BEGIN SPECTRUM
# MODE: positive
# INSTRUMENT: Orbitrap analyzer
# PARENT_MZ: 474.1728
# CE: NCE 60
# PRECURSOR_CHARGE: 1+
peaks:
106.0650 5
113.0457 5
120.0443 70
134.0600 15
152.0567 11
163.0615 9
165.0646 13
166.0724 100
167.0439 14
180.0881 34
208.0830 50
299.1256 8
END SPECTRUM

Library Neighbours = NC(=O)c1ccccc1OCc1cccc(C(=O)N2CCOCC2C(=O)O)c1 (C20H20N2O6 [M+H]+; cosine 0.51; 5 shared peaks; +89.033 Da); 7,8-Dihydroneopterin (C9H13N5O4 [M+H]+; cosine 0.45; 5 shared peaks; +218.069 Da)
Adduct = [M+H]+
Formula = C20H23N7O7
Precursor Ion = C20H24N7O7+
Class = Pterins and derivatives
Np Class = Alkaloids / Pseudoalkaloids
Smiles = c1(N)nc(=O)c2c([nH]1)NCC(CNc1ccc(C(=O)NC(CCC(=O)O)C(=O)O)cc1)N2C=O
Name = Calcium levofolinate
Main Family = Hominidae
